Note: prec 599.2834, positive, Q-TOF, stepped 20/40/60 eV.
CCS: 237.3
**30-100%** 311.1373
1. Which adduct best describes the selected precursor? [2M+Na]+
2. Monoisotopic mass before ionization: 288.1474
3. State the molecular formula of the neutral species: C16H20N2O3
4. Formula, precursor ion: C32H40N4NaO6+
5. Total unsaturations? 8
